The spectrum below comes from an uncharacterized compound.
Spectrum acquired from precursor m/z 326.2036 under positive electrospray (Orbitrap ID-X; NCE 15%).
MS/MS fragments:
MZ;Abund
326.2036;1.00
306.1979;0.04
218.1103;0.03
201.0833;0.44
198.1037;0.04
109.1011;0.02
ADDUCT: [M+H-H2O]+
NEUTRAL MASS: 343.2071
PRECURSOR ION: C17H26F2N3O+
FRAGMENTS: 306.1979 C17H25FN3O+, 201.0833 C9H11F2N2O+, 198.1037 C9H13FN3O+
NEUTRAL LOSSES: FH (hydrogen fluoride) to 306.1979
FORMULA: C17H27F2N3O2
RDBE: 5
GROUPS: amide, alcohol, pyrazole
SMILES: CC(C)Cn1ncc(C(=O)NCC2(O)CCCCCC2)c1C(F)F
